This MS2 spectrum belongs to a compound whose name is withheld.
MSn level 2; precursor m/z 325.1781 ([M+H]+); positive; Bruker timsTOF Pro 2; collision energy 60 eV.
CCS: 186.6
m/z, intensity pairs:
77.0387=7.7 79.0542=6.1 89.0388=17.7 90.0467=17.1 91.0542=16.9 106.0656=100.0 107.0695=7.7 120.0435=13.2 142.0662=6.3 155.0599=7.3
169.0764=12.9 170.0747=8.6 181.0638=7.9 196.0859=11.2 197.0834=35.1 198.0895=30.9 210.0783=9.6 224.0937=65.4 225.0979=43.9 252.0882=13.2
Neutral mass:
324.1699
Formula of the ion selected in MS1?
C17H21N6O+
List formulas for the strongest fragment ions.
252.0882 C13H10N5O+; 224.0937 C12H10N5+; 210.0783 C11H8N5+; 169.0764 C11H9N2+; 106.0656 C7H8N+; 91.0542 C7H7+; 90.0467 C7H6+; 89.0388 C7H5+
Write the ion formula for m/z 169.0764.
C11H9N2+
Losses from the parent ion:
C4H11N (diethylamine) to 252.0882
Any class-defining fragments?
91.0542 = benzyl/tropylium; 77.0387 = phenyl
Molecular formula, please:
C17H20N6O
IHD?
11
Predicted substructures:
amide, aniline nitrogen, benzene ring, pyrazole, pyrimidine
Annotation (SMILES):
CCN(CC)C(=O)Cc1ccc(Nc2ncnc3[nH]ncc23)cc1
